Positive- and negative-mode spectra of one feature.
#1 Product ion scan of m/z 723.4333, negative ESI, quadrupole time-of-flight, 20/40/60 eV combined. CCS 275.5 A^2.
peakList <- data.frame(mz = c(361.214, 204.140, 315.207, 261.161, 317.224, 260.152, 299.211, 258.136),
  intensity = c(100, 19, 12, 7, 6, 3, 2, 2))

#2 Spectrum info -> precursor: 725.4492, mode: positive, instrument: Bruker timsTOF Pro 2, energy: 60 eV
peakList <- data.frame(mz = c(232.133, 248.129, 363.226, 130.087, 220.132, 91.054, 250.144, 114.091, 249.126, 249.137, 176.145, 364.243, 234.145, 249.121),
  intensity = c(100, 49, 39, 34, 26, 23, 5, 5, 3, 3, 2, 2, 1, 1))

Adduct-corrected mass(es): 362.2203 from 723.4333 as [2M-H]-, 362.2210 from 725.4492 as [2M+H]+.
1. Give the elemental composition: C20H30N2O4
2. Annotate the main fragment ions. from the [2M-H]- precursor, 361.214 C20H29N2O4-; 317.224 C19H29N2O2-; 315.207 C19H27N2O2-; 261.161 C15H21N2O2-; 204.140 C13H18NO-
3. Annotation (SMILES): CCC(C)N(CC(=O)O)C(=O)c1ccc(CN2CC(C)OC(C)C2)cc1
